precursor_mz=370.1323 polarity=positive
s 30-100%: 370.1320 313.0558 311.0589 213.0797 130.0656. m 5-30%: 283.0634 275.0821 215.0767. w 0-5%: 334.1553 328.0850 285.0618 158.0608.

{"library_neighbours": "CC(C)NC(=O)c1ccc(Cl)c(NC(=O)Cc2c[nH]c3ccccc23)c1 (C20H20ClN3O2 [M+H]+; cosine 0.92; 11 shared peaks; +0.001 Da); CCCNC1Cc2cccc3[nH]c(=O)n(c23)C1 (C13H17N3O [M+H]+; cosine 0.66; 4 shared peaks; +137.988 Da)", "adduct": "[M+NH4]+", "candidate_formulas": "C18H16N4O2S (-2.6 ppm), C9H23F2N4O2PS2 (+4.7 ppm), C12H20F4O5S (+4.9 ppm), C10H21ClN8S2 (-9.8 ppm); 112 CHNOPSFCl formulas within 10 ppm", "formula": "C18H16N4O2S", "fragments": "311.0589 C15H11N4O2S+, 283.0634 C14H11N4OS+, 158.0608 C10H8NO+, 130.0656 C9H8N+", "rdbe": "13", "smiles": "COc1cccc2c1N(C(=O)c1cnc(-c3ncccn3)s1)CCC2", "instrument": "Bruker timsTOF Pro 2", "collision_energy": "20 eV", "ccs": "193.3"}
